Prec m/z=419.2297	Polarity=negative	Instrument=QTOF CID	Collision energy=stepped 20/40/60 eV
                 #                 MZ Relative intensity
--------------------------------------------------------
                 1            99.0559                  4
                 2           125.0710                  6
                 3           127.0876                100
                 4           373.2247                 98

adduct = [M+HCOO]-
neutral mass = 374.2318
candidate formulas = C20H38O2S2 (+0.5 ppm), C20H30N4O3 (-0.8 ppm), C17H34ClF3N2O (+0.9 ppm), C14H31N8O2P (+2.0 ppm), C18H27FN8 (-7.4 ppm); 34 CHNOPSFCl formulas within 10 ppm
formula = C20H30N4O3
fragments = 373.2247 C20H29N4O3-, 127.0876 C6H11N2O-, 125.0710 C6H9N2O-
smiles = CNC(=O)C1CCCN1C(=O)NCC(c1cccc(OC)c1)N1CCCC1
